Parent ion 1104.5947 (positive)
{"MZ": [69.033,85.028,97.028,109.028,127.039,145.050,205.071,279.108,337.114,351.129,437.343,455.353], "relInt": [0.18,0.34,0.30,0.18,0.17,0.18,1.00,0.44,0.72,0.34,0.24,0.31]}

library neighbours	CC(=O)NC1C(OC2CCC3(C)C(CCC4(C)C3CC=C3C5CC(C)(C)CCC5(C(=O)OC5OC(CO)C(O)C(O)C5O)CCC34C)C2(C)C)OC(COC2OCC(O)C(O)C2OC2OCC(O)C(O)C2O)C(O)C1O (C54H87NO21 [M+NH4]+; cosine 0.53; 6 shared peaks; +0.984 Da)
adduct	[M+NH4]+
formula	C54H86O22
smiles	C1(O)C(O)C(CO)OC(OC2CCC3(C)C(CCC4(C)C3CC=C3C5CC(C)(C)CCC5(C(=O)O)CCC34C)C2(C)CO)C1OC1OCC(O)C(O)C1OC1OC(C)C(OC2OCC(O)C(OC(C)=O)C2O)C(O)C1O
instrument	Orbitrap ID-X, MSn scans merged into one pseudo-MS2
collision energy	merged NCE 15/20/40/60
